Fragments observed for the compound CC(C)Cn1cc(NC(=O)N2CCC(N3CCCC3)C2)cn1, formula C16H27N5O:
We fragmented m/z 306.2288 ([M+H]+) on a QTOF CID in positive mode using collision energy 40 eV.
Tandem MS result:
- Major [above 30% of base peak]: 139.0877, 167.1191
- Moderate [5-30%]: 70.0657, 84.0812, 96.0816, 110.0359, 113.1085, 124.1132
Ion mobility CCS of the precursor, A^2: 180.3
